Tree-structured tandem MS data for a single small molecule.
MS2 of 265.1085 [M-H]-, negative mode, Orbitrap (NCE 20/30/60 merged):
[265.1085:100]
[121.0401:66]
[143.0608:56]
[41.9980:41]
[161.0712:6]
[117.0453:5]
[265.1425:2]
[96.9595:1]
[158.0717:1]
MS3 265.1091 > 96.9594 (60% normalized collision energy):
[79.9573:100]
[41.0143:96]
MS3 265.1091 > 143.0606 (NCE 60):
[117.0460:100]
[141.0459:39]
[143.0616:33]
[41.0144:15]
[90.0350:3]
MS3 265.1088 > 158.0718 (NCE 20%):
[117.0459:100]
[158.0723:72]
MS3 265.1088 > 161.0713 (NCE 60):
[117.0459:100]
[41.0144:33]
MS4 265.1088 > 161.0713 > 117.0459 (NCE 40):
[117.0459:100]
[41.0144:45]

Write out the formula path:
C15H13N4O- -(C6H6N2O)-> C9H7N2-
C15H13N4O- -(C6H5NO)-> C9H8N3-
Give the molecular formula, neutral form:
C15H14N4O
Molecular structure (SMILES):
CC(NC(=O)c1cccnc1)c1nc2ccccc2[nH]1
